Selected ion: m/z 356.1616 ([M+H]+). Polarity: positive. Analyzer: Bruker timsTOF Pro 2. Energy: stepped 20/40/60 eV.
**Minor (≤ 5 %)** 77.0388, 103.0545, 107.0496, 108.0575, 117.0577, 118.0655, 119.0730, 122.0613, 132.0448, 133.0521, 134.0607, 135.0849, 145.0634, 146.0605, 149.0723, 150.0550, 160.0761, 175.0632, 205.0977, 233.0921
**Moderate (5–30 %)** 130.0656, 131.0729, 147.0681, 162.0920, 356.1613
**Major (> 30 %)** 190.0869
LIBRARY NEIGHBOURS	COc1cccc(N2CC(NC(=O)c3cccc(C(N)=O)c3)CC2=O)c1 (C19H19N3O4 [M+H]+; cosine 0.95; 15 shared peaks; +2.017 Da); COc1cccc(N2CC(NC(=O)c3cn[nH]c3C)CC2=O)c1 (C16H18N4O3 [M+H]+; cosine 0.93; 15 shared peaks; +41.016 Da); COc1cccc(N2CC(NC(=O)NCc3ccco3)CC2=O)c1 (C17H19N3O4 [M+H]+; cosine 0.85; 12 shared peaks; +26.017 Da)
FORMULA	C19H21N3O4
SMILES	COc1cccc(N2CC(NC(=O)c3noc4c3CCCC4)CC2=O)c1
